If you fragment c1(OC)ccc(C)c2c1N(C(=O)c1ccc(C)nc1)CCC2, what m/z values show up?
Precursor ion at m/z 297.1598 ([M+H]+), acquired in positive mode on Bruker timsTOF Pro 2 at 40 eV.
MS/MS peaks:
strong (>30%): 93.058 [C6H7N+] 162.092 [C10H12NO+] 237.140 [C16H17N2+]
medium (5-30%): 92.050 [C6H6N+] 120.045 [C7H6NO+] 122.061 [C7H8NO+] 176.108 [C11H14NO+] 253.135 [C16H17N2O+] 254.118 [C16H16NO2+] 265.134 [C17H17N2O+] 281.129 [C17H17N2O2+] 297.160 [C18H21N2O2+]
